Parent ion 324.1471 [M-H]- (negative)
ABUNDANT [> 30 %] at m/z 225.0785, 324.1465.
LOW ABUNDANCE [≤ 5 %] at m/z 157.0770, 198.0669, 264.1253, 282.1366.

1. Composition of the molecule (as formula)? C17H19N5O2
2. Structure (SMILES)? CC(=O)NC(C)(C)c1noc(-c2[nH]nc(-c3ccccc3)c2C)n1
3. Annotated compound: N-{2-[5-(4-methyl-3-phenyl-1H-pyrazol-5-yl)-1,2,4-oxadiazol-3-yl]propan-2-yl}acetamide
4. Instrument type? Bruker timsTOF Pro 2
5. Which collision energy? 20 eV
6. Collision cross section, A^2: 186.6
